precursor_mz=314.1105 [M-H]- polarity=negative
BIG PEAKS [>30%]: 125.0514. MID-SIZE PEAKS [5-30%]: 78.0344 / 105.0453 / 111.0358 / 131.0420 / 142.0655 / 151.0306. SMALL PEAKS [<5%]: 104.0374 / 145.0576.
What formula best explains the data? C17H15F2N3O. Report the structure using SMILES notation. Cc1cc(C(F)F)nn1CC(=O)Nc1cccc2ccccc12. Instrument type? Orbitrap ID-X. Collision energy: NCE 60%.
